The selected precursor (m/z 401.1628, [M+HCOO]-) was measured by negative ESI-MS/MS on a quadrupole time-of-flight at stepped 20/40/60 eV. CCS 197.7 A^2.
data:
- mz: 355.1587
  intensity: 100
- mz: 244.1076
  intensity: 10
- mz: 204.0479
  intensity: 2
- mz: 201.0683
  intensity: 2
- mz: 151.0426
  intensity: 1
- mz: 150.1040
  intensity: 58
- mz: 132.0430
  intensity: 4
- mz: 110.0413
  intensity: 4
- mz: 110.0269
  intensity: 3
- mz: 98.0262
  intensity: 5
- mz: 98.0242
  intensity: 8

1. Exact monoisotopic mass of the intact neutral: 356.1649
2. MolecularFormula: C19H21FN4O2
3. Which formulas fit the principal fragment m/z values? 355.1587 C19H20FN4O2-; 244.1076 C13H14N3O2-; 150.1040 C8H12N3-
4. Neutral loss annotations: CH2O2 (formic acid from the adduct) to 355.1587
5. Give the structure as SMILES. O=C(C1CC(=O)N(c2ccccc2F)C1)N1CCC(c2ccn[nH]2)CC1
6. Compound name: 1-(2-fluorophenyl)-4-[4-(1H-pyrazol-5-yl)piperidine-1-carbonyl]pyrrolidin-2-one
